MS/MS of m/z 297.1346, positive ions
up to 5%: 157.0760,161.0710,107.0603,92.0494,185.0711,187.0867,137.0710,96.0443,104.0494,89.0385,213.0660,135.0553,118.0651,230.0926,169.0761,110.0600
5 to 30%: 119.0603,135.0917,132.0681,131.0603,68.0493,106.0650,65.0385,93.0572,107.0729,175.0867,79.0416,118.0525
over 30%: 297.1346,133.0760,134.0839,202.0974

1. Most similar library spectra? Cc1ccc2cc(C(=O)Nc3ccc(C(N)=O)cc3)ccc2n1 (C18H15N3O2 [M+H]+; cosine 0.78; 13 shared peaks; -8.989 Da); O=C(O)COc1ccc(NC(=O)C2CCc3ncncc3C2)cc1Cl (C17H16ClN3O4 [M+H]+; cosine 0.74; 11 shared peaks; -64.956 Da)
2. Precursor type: [M+H]+
3. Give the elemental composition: C16H16N4O2
4. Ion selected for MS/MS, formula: C16H17N4O2+
5. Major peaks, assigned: 202.0974 C11H12N3O+, 135.0917 C8H11N2+, 134.0839 C8H10N2+, 133.0760 C8H9N2+, 119.0603 C7H7N2+
6. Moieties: amide; pyridine; pyrimidine
7. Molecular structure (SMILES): O=C(c1cc(=O)[nH]c(C2CC2)n1)N1CCCc2ncccc21
8. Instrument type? Orbitrap ID-X, MSn scans merged into one pseudo-MS2
9. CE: NCE 20/40/45/60 merged
